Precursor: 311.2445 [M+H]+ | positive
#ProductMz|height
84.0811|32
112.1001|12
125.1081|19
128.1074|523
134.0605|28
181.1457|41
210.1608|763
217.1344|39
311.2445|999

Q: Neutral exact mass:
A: 310.2369
Q: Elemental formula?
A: C16H30N4O2
Q: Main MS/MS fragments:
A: 210.1608 C11H20N3O+, 181.1457 C9H17N4+, 128.1074 C7H14NO+, 84.0811 C5H10N+
Q: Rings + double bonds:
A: 4
Q: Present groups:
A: amide, tertiary amine, piperazine, morpholine
Q: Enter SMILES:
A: CC1COCCN1CCN1CCN(CC(=O)NC2CC2)CC1
Q: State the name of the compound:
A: N-cyclopropyl-2-{4-[2-(3-methylmorpholin-4-yl)ethyl]piperazin-1-yl}acetamide
Q: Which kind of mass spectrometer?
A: Bruker timsTOF Pro 2
Q: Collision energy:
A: 20 eV
Q: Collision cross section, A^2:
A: 174.7
